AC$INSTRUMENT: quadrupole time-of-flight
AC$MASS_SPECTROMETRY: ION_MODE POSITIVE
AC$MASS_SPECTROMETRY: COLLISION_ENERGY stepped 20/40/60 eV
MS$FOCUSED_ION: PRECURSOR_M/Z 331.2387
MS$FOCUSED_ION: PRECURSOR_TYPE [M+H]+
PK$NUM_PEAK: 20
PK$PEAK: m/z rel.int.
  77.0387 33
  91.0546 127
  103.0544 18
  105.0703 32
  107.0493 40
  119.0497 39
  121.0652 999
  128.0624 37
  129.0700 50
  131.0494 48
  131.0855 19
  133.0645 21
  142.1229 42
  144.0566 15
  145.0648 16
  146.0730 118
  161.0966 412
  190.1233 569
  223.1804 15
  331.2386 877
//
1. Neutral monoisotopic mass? 330.2307
2. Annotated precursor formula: C20H31N2O2+
3. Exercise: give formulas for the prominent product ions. 190.1233 C12H16NO+, 161.0966 C11H13O+, 146.0730 C10H10O+, 142.1229 C8H16NO+, 131.0494 C9H7O+, 129.0700 C10H9+, 121.0652 C8H9O+, 91.0546 C7H7+
4. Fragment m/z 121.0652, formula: C8H9O+
5. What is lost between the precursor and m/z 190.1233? C8H15NO
6. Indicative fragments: 91.0546 = benzyl/tropylium; 77.0387 = phenyl
7. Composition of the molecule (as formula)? C20H30N2O2
8. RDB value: 7
9. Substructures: amide; methoxy; tertiary amine; benzene ring; pyrrolidine
10. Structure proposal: COc1ccc(C2CCCN2CCC(=O)NC2CCCCC2)cc1
